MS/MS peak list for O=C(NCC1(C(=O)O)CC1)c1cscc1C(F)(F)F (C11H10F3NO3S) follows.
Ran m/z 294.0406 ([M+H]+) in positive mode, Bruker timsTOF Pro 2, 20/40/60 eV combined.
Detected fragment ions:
30-100%:
178.9782 [C6H2F3OS+] / 276.0305 [C11H9F3NO2S+]
5-30%:
150.9831 [C5H2F3S+]
0-5%:
101.0405
Ion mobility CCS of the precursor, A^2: 153.7
